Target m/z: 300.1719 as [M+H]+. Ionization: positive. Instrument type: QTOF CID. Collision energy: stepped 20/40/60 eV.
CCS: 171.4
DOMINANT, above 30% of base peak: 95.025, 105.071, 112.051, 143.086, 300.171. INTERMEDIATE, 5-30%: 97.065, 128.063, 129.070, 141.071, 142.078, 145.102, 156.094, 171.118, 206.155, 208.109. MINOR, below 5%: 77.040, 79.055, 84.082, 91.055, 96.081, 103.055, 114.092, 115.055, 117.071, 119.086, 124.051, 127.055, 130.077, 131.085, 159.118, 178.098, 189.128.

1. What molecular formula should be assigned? C17H21N3O2
2. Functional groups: amide; benzene ring; pyrazole
3. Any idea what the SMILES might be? Cc1ccccc1C1(CNC(=O)c2cn[nH]c2)CCOCC1
4. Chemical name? N-{[4-(2-methylphenyl)oxan-4-yl]methyl}-1H-pyrazole-4-carboxamide
